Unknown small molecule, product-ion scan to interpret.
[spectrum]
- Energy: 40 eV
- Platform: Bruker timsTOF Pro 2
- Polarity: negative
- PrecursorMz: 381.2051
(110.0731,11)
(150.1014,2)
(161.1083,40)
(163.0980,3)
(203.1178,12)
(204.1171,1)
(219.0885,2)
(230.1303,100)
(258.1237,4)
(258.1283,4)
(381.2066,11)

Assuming [M-H]-, what neutral mass results? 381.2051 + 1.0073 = 382.2124 Da.
Formula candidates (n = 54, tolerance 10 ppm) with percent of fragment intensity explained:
C17H27FN6O3 -1.3 ppm, 100%
C11H28FN10O2P +1.4 ppm, 99%
C20H26N6O2 +1.7 ppm, 100%
C18H31N4O3P -2.6 ppm, 100%
C17H30N6O2S -7.1 ppm, 100%
Coverage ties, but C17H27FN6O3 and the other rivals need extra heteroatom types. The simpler C20H26N6O2 is right (+1.7 ppm; RDBE 11).
Reading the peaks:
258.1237 C14H16N3O2-, loss of C6H9N3
230.1303 C13H16N3O-, loss of C7H9N3O
203.1178 C12H15N2O-, loss of C8H10N4O
163.0980 C8H11N4-, loss of C12H14N2O2
161.1083 C10H13N2-, loss of C10H12N4O2
110.0731 C5H8N3-, loss of C15H17N3O2
Fragmentation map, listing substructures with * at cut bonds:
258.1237 *CC(NC(=O)c1ccnc(N2CCC(C)C2)c1)C(*)=O
230.1303 *CC(*)NC(=O)c1ccnc(N2CCC(C)C2)c1
161.1083 *c1ccnc(N2CCC(C)C2)c1
110.0731 *N(*)c1cc(C)nn1C
Annotation: Cc1cc(N2CCC(NC(=O)c3ccnc(N4CCC(C)C4)c3)C2=O)n(C)n1, C20H26N6O2
